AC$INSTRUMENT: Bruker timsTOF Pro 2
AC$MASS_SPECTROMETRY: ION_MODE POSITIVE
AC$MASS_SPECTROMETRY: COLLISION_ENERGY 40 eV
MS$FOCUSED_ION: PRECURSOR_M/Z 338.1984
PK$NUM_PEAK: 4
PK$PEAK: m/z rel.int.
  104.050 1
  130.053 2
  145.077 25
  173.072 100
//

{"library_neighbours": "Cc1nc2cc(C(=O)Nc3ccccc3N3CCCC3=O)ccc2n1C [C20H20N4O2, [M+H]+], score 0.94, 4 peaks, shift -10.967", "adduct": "[M+H]+", "neutral_mass": "337.1903", "candidate_formulas": "C19H23N5O (+2.6 ppm), C11H27N7O3S (+4.5 ppm), C14H23F4N5 (+6.4 ppm), C18H27NO5 (+6.5 ppm); 22 CHNOPSFCl formulas within 10 ppm", "formula": "C19H23N5O", "precursor_ion": "C19H24N5O+", "rdbe": "11", "smiles": "Cc1cc(C2CCCN(C(=O)c3ccc4c(c3)nc(C)n4C)C2)n[nH]1"}
